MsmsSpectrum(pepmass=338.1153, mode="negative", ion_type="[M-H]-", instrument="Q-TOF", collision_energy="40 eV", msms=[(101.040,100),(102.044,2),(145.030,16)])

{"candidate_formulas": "C18H17N3O4 (+2.0 ppm), C13H18ClN7O2 (+4.5 ppm), C15H21N3O4S (-8.0 ppm); 61 CHNOPSFCl formulas within 10 ppm", "formula": "C18H17N3O4", "fragments": "145.030 C9H5O2-; 101.040 C8H5-", "rdbe": "12", "smiles": "C1CC(NC(=O)c2cc3ccccc3c(=O)o2)C(c2ccnn2C)O1"}
